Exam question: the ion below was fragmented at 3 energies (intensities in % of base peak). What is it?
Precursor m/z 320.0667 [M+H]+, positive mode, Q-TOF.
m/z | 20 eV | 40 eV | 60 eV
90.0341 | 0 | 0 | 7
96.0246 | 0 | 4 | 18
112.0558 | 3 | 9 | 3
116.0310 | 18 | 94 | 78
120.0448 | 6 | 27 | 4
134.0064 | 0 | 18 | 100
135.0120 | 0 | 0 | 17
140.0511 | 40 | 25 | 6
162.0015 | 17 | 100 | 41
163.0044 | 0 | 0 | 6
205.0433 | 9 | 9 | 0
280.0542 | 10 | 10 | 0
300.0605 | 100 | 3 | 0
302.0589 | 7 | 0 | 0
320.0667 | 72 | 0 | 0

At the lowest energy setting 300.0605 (C15H11FN3OS+) is the base peak; at the highest, 134.0064 (C7H4NS+) is.
Formula: C15H11F2N3OS
Smiles: CC(NC(=O)c1ccc2ncsc2c1)c1c(F)cncc1F
